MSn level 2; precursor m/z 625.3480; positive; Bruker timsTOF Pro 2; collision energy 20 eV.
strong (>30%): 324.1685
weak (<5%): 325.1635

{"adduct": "[2M+Na]+", "formula": "C17H23N3O2", "precursor_ion": "C34H46N6NaO4+", "fragments": "324.1685 C17H23N3NaO2+"}
